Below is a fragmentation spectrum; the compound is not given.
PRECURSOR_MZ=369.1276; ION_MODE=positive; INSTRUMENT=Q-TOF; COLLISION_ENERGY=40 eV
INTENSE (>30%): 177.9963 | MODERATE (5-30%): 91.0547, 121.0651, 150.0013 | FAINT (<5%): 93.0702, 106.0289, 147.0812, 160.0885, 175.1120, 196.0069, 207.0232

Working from [M+H]+: M = 369.1276 - 1.0073 = 368.1203 Da.
Of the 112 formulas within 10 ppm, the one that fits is C20H20N2O3S (+2.3 ppm, RDBE 12).
Assign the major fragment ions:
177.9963 C8H4NO2S+, loss of C12H17NO
150.0013 C7H4NOS+, loss of C13H17NO2
121.0651 C8H9O+, loss of C12H12N2O2S
91.0547 C7H7+, loss of C13H14N2O3S; benzyl/tropylium
Substructures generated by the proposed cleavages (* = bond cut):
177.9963 *C(=O)c1csc(-c2ccoc2)n1
150.0013 *c1csc(-c2ccoc2)n1
121.0651 *Cc1ccccc1OC
91.0547 *Cc1ccccc1*
Output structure COc1ccccc1CC1CCCN1C(=O)c1csc(-c2ccoc2)n1, formula C20H20N2O3S.
